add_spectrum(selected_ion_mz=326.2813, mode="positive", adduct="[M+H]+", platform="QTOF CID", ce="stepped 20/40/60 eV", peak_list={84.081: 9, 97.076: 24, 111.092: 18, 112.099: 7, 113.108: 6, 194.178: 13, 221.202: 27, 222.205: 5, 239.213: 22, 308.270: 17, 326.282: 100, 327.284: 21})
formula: C18H35N3O2
smiles: CC(C)NC(=O)C(C)N1CCN(CC2(O)CCC(C)CC2)CC1
name: 2-{4-[(1-hydroxy-4-methylcyclohexyl)methyl]piperazin-1-yl}-N-(propan-2-yl)propanamide
